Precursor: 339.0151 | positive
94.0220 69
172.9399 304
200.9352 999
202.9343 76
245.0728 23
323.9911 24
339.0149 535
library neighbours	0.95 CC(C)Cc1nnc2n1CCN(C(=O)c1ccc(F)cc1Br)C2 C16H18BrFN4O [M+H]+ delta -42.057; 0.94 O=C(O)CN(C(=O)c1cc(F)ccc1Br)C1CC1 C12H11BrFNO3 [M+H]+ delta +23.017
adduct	[M+H]+
formula	C14H12BrFN2O2
precursor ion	C14H13BrFN2O2+
fragments	200.9352 C7H3BrFO+; 172.9399 C6H3BrF+; 94.0220 C6H3F+
smiles	c1cc(C(=O)Nc2cc(C)cnc2OC)c(Br)cc1F
name	2-bromo-4-fluoro-N-(2-methoxy-5-methylpyridin-3-yl)benzamide
instrument	Bruker timsTOF Pro 2
collision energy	stepped 20/40/60 eV
ccs	168.9
